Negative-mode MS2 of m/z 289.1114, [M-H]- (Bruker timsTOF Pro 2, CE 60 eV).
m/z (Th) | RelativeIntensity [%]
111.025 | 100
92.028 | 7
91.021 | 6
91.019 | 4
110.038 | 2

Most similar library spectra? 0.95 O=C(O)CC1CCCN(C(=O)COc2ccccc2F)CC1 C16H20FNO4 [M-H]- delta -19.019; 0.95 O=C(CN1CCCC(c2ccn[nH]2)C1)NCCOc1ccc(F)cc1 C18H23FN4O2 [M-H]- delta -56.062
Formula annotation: C14H15FN4O2
Proposed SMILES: c1cc(Oc2ccnc(NCC(=O)NCC)n2)ccc1F
